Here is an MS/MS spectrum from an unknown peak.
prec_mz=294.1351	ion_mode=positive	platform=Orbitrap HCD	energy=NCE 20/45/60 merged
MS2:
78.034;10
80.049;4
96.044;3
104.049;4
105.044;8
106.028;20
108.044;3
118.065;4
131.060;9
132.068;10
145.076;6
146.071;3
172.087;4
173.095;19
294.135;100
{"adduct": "[M+H]+", "formula": "C16H15N5O", "smiles": "Cc1nccn1-c1ccc(CNC(=O)c2cccnc2)cn1"}
